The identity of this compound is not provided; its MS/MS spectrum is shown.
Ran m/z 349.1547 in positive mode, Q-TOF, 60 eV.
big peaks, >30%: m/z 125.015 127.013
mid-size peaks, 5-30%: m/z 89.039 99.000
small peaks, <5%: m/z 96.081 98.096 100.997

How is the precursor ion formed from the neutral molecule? [M+H]+. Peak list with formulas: 125.015 C7H6Cl+; 89.039 C7H5+. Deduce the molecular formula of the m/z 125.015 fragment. C7H6Cl+. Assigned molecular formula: C16H21ClN6O. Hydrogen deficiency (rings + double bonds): 9. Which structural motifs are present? amide; tertiary amine; benzene ring; piperidine; aryl chloride. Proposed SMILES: C1CC(CNC(=O)Cn2cnnn2)CCN1Cc1ccccc1Cl. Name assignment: N-({1-[(2-chlorophenyl)methyl]piperidin-4-yl}methyl)-2-(1H-1,2,3,4-tetrazol-1-yl)acetamide.
